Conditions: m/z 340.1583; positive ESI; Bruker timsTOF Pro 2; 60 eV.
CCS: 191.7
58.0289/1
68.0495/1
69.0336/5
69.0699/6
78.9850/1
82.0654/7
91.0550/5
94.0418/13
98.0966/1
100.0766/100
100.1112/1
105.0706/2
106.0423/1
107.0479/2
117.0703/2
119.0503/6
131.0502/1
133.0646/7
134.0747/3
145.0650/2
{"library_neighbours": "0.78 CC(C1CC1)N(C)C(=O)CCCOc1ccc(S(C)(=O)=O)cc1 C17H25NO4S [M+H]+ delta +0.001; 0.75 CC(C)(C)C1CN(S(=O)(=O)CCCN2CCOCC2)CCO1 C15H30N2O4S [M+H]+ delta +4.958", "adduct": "[M+H]+", "candidate_formulas": "C16H23FN3O2P (-0.5 ppm), C17H25NO4S (+1.8 ppm), C14H24ClF2N3O2 (-4.4 ppm), C10H22FN7O3S (+6.3 ppm); 42 CHNOPSFCl formulas within 10 ppm", "formula": "C17H25NO4S", "fragments": "100.0766 C5H10NO+; 94.0418 C6H6O+; 82.0654 C5H8N+", "smiles": "CN(C(=O)CCCOc1ccc(S(C)(=O)=O)cc1)C1CCCC1"}
